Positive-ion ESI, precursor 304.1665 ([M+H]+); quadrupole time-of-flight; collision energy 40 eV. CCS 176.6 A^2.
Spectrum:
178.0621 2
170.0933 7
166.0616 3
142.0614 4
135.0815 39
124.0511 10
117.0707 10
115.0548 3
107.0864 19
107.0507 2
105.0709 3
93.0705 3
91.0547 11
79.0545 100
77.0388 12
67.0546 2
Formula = C16H21N3O3
Smiles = CCOC(=O)c1cn(C)nc1NC(=O)C1C2C3CCC(C3)C12
